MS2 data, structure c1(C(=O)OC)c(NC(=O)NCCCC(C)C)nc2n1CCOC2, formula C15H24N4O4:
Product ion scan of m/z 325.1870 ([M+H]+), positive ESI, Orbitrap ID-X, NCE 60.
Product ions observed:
108.055,5 "C5H6N3+" | 122.035,5 "C5H4N3O+" | 136.050,14 "C6H6N3O+" | 138.066,19 "C6H8N3O+" | 154.061,5 "C6H8N3O2+" | 166.061,100 "C7H8N3O2+" | 184.072,6 "C7H10N3O3+" | 198.087,6 "C8H12N3O3+"
